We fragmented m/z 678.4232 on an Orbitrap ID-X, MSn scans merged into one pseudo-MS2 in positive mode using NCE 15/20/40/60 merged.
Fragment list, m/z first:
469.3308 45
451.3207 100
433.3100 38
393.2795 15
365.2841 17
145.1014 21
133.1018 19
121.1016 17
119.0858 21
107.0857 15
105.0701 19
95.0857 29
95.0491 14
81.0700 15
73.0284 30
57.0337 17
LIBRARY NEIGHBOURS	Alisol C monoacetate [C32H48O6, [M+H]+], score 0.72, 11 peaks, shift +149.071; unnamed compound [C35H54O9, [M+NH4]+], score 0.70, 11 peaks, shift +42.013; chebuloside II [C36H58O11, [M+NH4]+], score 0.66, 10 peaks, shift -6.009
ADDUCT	[M+NH4]+
FORMULA	C37H56O10
CLASS	Cycloartanols and derivatives
NP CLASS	Terpenoids / Triterpenoids / Cycloartane triterpenoids
NAME	26-Deoxyactein
SMILES	C1(O)COC(OC2CCC34CC35CC(OC(C)=O)C3(C)C6C(C)CC7(OCC8(C)OC87)OC6CC3(C)C5CCC4C2(C)C)C(O)C1O
REPORTED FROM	Actaea racemosa, Actaea cimicifuga, Actaea elata and others
